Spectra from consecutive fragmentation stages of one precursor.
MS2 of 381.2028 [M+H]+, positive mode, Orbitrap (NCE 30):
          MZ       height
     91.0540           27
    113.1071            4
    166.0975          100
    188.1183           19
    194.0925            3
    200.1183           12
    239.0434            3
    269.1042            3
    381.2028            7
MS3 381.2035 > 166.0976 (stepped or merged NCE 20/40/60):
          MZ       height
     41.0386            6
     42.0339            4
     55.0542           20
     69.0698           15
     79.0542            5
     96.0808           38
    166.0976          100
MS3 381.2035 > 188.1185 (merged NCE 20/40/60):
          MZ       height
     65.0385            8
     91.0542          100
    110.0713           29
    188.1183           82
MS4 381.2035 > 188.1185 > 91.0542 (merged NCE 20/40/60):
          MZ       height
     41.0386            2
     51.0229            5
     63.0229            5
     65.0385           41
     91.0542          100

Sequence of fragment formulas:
C20H25N6O2+ -(C12H13N3O)-> C8H12N3O+
C20H25N6O2+ -(C9H11N3O2)-> C11H14N3+ -(C4H7N3)-> C7H7+
- Molecular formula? C20H24N6O2
- Write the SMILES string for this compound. n1(CC(=O)Nc2cc(C)nn2Cc2ccccc2)nc2n(c1=O)CCCCC2
